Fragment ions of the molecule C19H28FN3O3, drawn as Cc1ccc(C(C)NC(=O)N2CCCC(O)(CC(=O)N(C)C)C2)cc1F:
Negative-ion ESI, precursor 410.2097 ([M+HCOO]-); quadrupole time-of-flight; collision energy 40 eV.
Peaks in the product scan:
277.1366 (100), 178.0668 (86), 163.0442 (12), 98.0612 (11), 150.0728 (8), 109.0445 (6), 80.0506 (3), 132.0574 (2)
CCS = 198.3
